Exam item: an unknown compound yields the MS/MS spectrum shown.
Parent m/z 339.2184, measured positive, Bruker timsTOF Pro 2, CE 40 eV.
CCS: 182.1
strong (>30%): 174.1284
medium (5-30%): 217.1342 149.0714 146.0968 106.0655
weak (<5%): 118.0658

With [M+H]+ as the ion type, we get M = 339.2184 - 1.0073 = 338.2111.
The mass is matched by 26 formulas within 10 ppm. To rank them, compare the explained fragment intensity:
C20H26N4O +1.4 ppm, 100%
C17H27FN4O2 -2.0 ppm, 100%
C18H31N2O2P -3.5 ppm, 100%
Result: C20H26N4O (+1.4 ppm, RDBE 10). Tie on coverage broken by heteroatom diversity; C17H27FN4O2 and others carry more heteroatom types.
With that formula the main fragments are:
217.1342 C13H17N2O+, loss of C7H10N2
174.1284 C12H16N+, loss of C8H11N3O
149.0714 C8H9N2O+, loss of C12H18N2
146.0968 C10H12N+, loss of C10H15N3O
106.0655 C7H8N+, loss of C13H19N3O
Fragment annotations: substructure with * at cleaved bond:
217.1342 *C(=O)NCc1ccccc1N1CCCCC1
174.1284 *Cc1ccccc1N1CCCCC1
149.0714 *C(=O)NCCc1ccccn1
106.0655 *CCc1ccccn1
Compound: C(NC(=O)NCCc1ccccn1)c1ccccc1N1CCCCC1; Formula: C20H26N4O
